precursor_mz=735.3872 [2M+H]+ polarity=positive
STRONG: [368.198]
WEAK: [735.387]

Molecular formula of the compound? C21H25N3O3. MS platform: Bruker timsTOF Pro 2. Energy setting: 20 eV. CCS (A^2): 285.7.
